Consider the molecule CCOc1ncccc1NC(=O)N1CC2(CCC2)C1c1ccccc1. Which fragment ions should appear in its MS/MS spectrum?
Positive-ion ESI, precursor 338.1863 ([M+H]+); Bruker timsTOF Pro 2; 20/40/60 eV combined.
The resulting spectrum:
abundant (>30%):
137.0351 [C6H5N2O2+]
less abundant (5-30%):
91.0549 [C7H7+],109.0403 [C5H5N2O+],111.0558 [C5H7N2O+],119.0244 [C6H3N2O+],129.0703 [C10H9+],165.0664 [C8H9N2O2+],338.1871 [C20H24N3O2+]
